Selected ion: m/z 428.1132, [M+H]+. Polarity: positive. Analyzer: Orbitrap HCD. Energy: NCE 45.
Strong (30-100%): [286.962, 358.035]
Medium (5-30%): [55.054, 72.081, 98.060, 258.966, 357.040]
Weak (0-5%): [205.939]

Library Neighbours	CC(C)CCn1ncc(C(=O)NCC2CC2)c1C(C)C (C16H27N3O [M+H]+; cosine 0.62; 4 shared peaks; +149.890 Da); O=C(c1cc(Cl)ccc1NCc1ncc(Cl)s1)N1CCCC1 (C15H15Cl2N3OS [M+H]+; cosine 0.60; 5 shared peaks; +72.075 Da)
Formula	C18H25N3O3S3
Neutral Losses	C4H9N (pyrrolidine) to 357.040
Rdbe	8
Smiles	CCC(C)(C)NS(=O)(=O)c1cc(-c2nc(C)c(C(=O)N3CCCC3)s2)cs1
Name	4-[4-METHYL-5-(PYRROLIDINE-1-CARBONYL)-1,3-THIAZOL-2-YL]-N-(2-METHYLBUTAN-2-YL)THIOPHENE-2-SULFONAMIDE
